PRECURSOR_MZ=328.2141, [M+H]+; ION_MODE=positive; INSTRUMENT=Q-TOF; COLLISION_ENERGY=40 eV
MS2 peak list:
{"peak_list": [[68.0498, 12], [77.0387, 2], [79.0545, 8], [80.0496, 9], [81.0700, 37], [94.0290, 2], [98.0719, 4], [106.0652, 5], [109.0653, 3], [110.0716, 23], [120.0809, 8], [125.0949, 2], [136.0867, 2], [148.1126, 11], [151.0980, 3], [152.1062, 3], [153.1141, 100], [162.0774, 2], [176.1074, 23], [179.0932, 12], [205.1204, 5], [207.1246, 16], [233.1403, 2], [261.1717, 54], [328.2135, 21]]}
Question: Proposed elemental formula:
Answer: C18H25N5O
Question: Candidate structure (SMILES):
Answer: CCc1nnc2n1CCN(C(=O)C1CCC(n3cccc3)CC1)C2
Question: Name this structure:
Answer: 1-(4-{3-ethyl-5H,6H,7H,8H-[1,2,4]triazolo[4,3-a]pyrazine-7-carbonyl}cyclohexyl)-1H-pyrrole
